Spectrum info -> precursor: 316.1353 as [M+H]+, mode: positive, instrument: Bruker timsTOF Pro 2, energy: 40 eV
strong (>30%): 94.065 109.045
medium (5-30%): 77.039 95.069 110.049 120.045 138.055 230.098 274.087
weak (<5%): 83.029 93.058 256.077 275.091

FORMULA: C18H18FNO3
SMILES: CC(C)OC(=O)c1ccc(NC(=O)Cc2ccccc2F)cc1
NAME: propan-2-yl 4-[2-(2-fluorophenyl)acetamido]benzoate
